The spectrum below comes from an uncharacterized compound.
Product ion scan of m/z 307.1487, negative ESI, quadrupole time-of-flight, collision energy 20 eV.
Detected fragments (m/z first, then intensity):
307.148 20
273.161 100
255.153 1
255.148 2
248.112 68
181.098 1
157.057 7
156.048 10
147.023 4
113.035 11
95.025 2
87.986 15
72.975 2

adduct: [M-H]-
formula: C16H24N2O2S
smiles: CC(C)(C)C(Cc1ccccc1)NC(=O)CSCC(N)=O
